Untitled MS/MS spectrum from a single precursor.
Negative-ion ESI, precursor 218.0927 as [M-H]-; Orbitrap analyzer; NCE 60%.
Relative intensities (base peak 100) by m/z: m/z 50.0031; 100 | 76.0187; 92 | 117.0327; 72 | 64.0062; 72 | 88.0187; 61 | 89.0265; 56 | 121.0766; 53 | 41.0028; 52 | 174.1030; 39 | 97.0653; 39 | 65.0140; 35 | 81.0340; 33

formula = C11H13N3O2
smiles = CCC(C)n1ncc2cc(C(=O)O)cnc21
